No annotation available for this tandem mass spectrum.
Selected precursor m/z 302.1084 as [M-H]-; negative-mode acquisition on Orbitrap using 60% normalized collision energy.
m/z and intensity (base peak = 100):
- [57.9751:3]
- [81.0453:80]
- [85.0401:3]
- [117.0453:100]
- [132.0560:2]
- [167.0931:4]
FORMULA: C14H17N5OS
GROUPS: amide, aniline nitrogen, benzene ring, pyrazole
SMILES: Cc1cnn(CCC(=O)NNC(=S)Nc2ccccc2)c1
